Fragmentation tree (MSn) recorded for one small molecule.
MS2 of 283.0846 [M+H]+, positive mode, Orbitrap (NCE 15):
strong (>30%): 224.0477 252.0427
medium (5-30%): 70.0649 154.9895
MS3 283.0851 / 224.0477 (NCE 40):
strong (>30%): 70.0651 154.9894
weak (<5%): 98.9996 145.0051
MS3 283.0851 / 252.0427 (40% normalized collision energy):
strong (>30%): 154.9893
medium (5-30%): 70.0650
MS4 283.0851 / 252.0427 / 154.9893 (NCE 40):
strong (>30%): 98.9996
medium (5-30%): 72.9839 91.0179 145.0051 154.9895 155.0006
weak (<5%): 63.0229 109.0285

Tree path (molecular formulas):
C13H16ClN2O3+, minus C2H5NO gives C11H11ClNO2+
C13H16ClN2O3+, minus CH5N gives C12H11ClNO3+, minus C5H7NO gives C7H4ClO2+
Question: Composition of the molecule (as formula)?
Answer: C13H15ClN2O3
Question: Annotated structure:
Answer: Oc1ccc(C(=O)N2CCCC2C(=O)NC)cc1Cl
Question: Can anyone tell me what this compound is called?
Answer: 1-(3-chloro-4-hydroxybenzoyl)-N-methylpyrrolidine-2-carboxamide
